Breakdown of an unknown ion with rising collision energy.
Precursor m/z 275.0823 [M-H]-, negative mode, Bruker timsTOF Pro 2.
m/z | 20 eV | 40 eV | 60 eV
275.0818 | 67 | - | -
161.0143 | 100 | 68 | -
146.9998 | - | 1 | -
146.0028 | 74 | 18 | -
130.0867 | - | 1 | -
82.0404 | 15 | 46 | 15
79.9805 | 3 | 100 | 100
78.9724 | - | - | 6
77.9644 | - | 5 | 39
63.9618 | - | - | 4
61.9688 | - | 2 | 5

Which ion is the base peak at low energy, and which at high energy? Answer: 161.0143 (C3H5N4O2S-) and 79.9805 (H2NO2S-), respectively.
{"fragments": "161.0143 C3H5N4O2S-, 146.0028 C3H4N3O2S-, 82.0404 C3H4N3-, 79.9805 H2NO2S-, 77.9644 NO2S-", "formula": "C9H16N4O4S", "smiles": "C(C)(C)CC(NS(=O)(=O)c1cnn(C)n1)C(=O)O", "name": "(2S)-4-methyl-2-(2-methyl-2H-1,2,3-triazole-4-sulfonamido)pentanoic acid"}
